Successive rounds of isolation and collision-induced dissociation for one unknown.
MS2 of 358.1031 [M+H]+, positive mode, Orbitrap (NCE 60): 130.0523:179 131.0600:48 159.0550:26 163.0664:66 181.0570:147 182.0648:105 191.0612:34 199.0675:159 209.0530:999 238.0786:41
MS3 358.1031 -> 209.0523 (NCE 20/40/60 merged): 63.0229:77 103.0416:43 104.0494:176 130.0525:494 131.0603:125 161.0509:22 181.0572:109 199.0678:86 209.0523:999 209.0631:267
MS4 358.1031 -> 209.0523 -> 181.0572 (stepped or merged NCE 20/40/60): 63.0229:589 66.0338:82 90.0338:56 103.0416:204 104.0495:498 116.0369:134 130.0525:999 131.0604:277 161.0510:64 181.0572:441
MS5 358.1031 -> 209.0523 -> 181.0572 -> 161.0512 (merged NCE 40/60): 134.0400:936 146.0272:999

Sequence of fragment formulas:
C15H18F2N3O3S+ -(C5H11NO2S)-> C10H7F2N2O+ -(CO)-> C9H7F2N2+ -(FH)-> C9H6FN2+
- what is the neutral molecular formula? C15H17F2N3O3S
- Propose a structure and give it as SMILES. Cn1c(C(F)F)nc2cc(C(=O)N3CCCS(=O)(=O)CC3)ccc21
